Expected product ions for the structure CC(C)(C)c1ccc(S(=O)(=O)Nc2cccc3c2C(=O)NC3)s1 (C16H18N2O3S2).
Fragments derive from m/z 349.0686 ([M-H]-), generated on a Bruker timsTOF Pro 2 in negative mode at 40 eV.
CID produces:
strong (>30%): 139.0588 145.0409 333.0383 349.0699
medium (5-30%): 123.0277 146.0482 203.0218 334.0446
CCS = 181.5
